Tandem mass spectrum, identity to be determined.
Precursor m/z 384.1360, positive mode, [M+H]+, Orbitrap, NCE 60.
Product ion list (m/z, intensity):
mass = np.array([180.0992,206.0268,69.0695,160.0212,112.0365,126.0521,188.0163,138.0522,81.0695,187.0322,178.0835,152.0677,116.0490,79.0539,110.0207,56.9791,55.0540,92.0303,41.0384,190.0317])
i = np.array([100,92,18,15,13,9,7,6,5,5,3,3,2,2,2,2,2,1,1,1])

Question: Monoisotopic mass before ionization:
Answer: 383.1279
Question: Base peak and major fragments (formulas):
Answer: 188.0163 C10H6NOS+; 180.0992 C8H13F3N+; 160.0212 C9H6NS+; 138.0522 C5H7F3N+; 126.0521 C4H7F3N+; 112.0365 C3H5F3N+; 81.0695 C6H9+; 69.0695 C5H9+
Question: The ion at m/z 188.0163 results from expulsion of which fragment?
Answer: C8H15F3N2
Question: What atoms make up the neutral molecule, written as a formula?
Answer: C18H20F3N3OS
Question: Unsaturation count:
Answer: 9
Question: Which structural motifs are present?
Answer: amide, tertiary amine, benzene ring, piperidine, thiazole, trifluoromethyl
Question: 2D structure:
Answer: O=C(NCC1CCN(CC(F)(F)F)CC1)c1csc(-c2ccccc2)n1
